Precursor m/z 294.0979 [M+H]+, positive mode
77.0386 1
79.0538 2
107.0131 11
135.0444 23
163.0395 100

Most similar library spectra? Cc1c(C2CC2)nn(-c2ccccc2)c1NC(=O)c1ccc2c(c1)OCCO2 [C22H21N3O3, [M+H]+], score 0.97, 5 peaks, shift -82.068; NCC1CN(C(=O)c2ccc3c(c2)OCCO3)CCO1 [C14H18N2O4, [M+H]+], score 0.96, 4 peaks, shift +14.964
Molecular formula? C14H15NO6
Give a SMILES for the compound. C1COc2ccc(C(=O)N3CCOC(C(=O)O)C3)cc2O1
MS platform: Bruker timsTOF Pro 2
Energy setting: 40 eV
Collision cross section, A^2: 162.8
